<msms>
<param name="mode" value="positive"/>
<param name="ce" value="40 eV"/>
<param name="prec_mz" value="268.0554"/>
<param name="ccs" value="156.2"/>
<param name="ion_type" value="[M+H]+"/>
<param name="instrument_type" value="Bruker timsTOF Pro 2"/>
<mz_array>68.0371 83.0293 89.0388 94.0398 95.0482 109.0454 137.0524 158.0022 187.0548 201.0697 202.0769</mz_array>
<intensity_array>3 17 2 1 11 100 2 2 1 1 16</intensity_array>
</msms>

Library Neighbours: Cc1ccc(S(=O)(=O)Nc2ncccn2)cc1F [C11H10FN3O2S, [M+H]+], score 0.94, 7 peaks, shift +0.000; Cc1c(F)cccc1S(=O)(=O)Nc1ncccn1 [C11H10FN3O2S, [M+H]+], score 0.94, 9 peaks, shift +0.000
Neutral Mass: 267.0478
Formula: C11H10FN3O2S
Precursor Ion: C11H11FN3O2S+
Diagnostic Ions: 109.0454 = fluorobenzyl
Groups: sulfonamide; benzene ring; pyrimidine; aryl fluoride
Smiles: Cc1cc(F)cc(S(=O)(=O)Nc2ncccn2)c1
